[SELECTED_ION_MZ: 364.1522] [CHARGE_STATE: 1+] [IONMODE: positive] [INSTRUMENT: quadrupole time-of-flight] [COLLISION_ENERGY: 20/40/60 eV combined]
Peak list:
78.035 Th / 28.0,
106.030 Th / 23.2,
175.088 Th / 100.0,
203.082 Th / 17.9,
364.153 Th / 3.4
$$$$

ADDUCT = [M+H]+
FORMULA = C18H17N7O2
RDBE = 14
SMILES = O=C(Nc1cnn(-c2ncccn2)c1)C1CCCN1C(=O)c1ccccn1
